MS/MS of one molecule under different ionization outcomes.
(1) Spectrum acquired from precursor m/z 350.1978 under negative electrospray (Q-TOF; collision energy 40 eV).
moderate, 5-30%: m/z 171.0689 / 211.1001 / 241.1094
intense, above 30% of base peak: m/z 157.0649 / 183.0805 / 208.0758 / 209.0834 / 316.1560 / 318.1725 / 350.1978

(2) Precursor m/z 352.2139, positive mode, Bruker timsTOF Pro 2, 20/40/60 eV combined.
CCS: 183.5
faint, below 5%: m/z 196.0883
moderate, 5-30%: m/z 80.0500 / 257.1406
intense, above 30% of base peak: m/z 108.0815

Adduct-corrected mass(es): 351.2051 from 350.1978 as [M-H]-, 351.2066 from 352.2139 as [M+H]+.
Formula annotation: C20H25N5O. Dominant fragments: from the [M-H]- precursor, 318.1725 C19H20N5-; 316.1560 C19H18N5-; 211.1001 C12H11N4-; 209.0834 C12H9N4-; 171.0689 C9H7N4-. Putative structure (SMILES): CCn1cccc1CN1CC(OC)CC1c1nc(-c2cccnc2)c[nH]1.
